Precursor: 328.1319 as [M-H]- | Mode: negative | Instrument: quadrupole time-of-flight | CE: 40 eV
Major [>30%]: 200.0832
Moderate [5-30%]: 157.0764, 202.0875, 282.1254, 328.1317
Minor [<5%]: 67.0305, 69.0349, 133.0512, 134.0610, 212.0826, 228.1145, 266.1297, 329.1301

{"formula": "C17H19N3O4", "smiles": "n1(Cc2ccc(C(=O)N3CCC(O)(C(=O)O)CC3)cc2)cccn1"}
